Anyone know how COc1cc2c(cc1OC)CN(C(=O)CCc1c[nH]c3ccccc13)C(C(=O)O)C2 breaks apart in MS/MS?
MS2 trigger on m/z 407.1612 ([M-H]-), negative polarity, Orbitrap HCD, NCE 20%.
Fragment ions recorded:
170.060; 9 / 176.070; 3 / 234.112; 2 / 236.091; 100 / 278.101; 2 / 363.169; 10 / 407.159; 18
